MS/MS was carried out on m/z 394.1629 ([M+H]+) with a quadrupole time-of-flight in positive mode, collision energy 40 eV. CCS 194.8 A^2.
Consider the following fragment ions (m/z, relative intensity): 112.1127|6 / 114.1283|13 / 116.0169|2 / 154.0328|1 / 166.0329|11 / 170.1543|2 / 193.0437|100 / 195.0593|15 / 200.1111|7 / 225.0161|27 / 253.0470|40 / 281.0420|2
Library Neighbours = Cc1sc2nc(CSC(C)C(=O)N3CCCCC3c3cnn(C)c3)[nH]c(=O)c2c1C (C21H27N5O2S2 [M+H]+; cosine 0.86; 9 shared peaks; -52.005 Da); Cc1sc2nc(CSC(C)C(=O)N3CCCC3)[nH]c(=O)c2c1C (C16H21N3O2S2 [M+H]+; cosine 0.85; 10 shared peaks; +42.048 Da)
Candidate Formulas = C18H23F4NO4 (-1.8 ppm), C19H27N3O2S2 (+2.9 ppm), C24H27NS2 (-7.3 ppm); 110 CHNOPSFCl formulas within 10 ppm
Formula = C19H27N3O2S2
Groups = amide; thioether; piperidine; thiophene; pyrimidine
Smiles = Cc1sc2nc(CSC(C)C(=O)N3CCC(C)CC3C)[nH]c(=O)c2c1C
